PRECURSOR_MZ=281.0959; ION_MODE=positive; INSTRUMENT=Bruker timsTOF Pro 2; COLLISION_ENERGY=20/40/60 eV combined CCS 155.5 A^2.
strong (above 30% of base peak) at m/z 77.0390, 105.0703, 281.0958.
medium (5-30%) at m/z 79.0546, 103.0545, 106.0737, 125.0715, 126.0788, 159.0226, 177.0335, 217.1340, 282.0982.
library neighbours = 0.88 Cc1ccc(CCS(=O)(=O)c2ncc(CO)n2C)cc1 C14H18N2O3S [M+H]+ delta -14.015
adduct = [M+H]+
candidate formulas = C7H15F3N2O6 (+1.4 ppm), C13H16N2O3S (+1.6 ppm), C10H15ClF2N4O (-5.8 ppm), C6H16F3N4O3P (-9.2 ppm); 34 CHNOPSFCl formulas within 10 ppm
formula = C13H16N2O3S
diagnostic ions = 77.0390 = phenyl
smiles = Cn1c(CO)cnc1S(=O)(=O)CCc1ccccc1
